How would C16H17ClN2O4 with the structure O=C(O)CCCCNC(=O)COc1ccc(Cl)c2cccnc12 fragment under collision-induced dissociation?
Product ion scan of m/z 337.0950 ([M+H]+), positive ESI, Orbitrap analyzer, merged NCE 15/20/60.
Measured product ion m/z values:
strong (>30%): 192.0210 220.0162
medium (5-30%): 180.0211
weak (<5%): 162.0105 179.0134 337.0950
